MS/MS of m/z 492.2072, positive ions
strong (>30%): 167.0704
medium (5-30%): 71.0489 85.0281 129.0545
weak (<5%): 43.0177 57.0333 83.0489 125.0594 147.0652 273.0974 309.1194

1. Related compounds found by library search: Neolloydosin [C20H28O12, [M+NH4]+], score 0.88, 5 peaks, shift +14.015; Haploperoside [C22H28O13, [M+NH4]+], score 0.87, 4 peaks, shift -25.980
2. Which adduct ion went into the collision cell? [M+NH4]+
3. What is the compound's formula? C21H30O12
4. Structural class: Carbohydrates and carbohydrate conjugates
5. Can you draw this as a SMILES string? COc1cc(C(C)=O)ccc1OC1OC(COC2OC(C)C(O)C(O)C2O)C(O)C(O)C1O
6. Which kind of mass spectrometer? Orbitrap ID-X
7. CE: NCE 15/20/60 merged
